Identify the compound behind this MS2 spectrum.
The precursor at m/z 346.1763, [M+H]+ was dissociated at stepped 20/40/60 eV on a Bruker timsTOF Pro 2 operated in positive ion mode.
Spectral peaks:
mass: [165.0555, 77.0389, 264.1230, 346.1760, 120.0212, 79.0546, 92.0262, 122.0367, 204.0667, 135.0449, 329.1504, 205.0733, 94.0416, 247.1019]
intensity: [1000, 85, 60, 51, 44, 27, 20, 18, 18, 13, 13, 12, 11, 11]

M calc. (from [M+H]+): 346.1763 - 1.0073 = 345.1690 Da
Note: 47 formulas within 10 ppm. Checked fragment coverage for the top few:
C18H23N3O4 +0.5 ppm, 99%
C16H25F2N3OS +1.1 ppm, 99%
C13H24ClN7O2 +3.0 ppm, 99%
Rather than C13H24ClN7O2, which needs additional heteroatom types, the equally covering C18H23N3O4 is selected (+0.5 ppm, RDBE 9).
Which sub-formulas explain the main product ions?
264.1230 C14H18NO4+, loss of C4H6N2
165.0555 C9H9O3+, loss of C9H15N3O
77.0389 C6H5+, loss of C12H19N3O4; phenyl
Answer: C18H23N3O4, COc1cc(CNC2CCCOC2c2cnn(C)c2)cc2c1OCO2
